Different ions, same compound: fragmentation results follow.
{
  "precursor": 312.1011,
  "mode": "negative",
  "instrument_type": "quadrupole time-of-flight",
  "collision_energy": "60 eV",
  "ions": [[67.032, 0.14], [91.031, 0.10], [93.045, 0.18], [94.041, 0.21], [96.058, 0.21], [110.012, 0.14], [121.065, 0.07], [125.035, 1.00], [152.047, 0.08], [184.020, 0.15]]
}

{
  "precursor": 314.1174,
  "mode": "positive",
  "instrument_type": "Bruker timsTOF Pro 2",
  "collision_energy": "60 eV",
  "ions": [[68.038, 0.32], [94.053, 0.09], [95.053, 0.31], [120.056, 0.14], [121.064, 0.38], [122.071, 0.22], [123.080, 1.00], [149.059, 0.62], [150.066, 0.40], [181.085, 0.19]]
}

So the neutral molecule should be 313.1084 from 312.1011 as [M-H]-; 313.1101 from 314.1174 as [M+H]+.
{"formula": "C13H19N3O4S", "fragments": "from the [M-H]- precursor, 184.020 C6H6N3O2S-; 125.035 C5H5N2O2-; 96.058 C4H6N3-; 94.041 C4H4N3-; 93.045 C5H5N2-", "smiles": "C=CCCCS(=O)(=O)Nc1nc2n(c1C(=O)OC)CCC2"}
